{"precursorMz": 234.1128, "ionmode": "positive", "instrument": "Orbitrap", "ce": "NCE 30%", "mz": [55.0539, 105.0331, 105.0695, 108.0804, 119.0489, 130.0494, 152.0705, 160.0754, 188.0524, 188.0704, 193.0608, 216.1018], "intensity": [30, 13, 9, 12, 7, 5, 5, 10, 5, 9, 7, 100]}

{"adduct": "[M+H]+", "neutral_mass": "233.1052", "formula": "C13H15NO3", "rdbe": "7", "groups": "carboxylic acid; amide; benzene ring", "smiles": "c1(NC(=O)C2CCC2)cc(C(=O)O)ccc1C"}
